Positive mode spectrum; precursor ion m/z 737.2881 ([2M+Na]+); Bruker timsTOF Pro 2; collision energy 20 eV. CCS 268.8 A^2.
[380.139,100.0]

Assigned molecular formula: C19H20FN3O3
